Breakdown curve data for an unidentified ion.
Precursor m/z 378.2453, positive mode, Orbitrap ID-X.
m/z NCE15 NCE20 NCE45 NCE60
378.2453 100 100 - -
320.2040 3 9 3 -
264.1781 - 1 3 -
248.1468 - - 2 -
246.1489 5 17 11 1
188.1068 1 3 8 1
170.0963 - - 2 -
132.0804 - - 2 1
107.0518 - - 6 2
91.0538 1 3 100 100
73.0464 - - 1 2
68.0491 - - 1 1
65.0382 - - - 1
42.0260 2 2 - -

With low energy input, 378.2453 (C21H36NO3Si+) is the prominent product ion; with high energy input, 91.0538 (C7H7+) is.
ADDUCT: [M+H]+
FRAGMENTS: 246.1489 C15H20NO2+; 91.0538 C7H7+
FORMULA: C21H35NO3Si
SMILES: CC1(C)OC2CN(Cc3ccccc3)C(CO[Si](C)(C)C(C)(C)C)C2O1
